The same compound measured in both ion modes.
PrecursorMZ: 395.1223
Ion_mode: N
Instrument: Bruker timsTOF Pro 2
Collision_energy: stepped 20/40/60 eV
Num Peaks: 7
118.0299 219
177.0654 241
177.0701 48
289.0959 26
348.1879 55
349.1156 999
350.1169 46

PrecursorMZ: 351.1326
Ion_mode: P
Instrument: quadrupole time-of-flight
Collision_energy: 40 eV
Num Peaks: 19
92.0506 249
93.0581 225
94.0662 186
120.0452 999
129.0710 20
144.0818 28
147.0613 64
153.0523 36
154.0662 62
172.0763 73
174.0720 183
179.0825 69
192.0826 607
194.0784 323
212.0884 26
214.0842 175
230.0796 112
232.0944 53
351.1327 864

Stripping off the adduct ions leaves 350.1241 from 395.1223 as [M+HCOO]-, 350.1253 from 351.1326 as [M+H]+.
1. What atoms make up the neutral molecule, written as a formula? C18H17F3N2O2
2. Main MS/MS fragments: from the [M+HCOO]- precursor, 349.1156 C18H16F3N2O2-; 118.0299 C7H4NO-
3. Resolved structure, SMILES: O=C(Cc1cccnc1)N1CC(O)CC1c1ccccc1C(F)(F)F
